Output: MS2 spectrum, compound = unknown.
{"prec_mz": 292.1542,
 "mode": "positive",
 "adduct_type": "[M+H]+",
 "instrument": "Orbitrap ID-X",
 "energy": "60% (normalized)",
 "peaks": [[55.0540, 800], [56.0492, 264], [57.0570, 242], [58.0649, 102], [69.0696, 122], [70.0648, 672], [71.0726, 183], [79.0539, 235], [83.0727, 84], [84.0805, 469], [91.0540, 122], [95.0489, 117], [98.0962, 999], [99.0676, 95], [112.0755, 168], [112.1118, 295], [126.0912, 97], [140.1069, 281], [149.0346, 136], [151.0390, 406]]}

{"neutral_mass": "291.1471", "precursor_ion": "C16H22NO4+", "fragments": "98.0962 C6H12N+, 70.0648 C4H8N+, 55.0540 C4H7+", "diagnostic_ions": "84.0805 = tetrahydropyridinium (piperidine type)", "formula": "C16H21NO4", "rdbe": "7", "groups": "carboxylic acid; amide; benzene ring; piperidine", "smiles": "CC1CCCC(C)N1C(=O)COc1ccc(C(=O)O)cc1"}
